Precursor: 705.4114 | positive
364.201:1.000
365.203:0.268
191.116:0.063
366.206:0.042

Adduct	[2M+Na]+
Neutral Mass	341.2103
Formula	C20H27N3O2
Fragments	364.201 C20H27N3NaO2+; 191.116 C9H16N2NaO+
Groups	amide; urea; benzene ring
Smiles	O=C(NC(c1ccccc1)C1CC1)N1CCCN(C(=O)C2CC2)CC1
Name	4-cyclopropanecarbonyl-N-[cyclopropyl(phenyl)methyl]-1,4-diazepane-1-carboxamide
Instrument	Bruker timsTOF Pro 2
Collision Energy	60 eV
Ccs	259.1
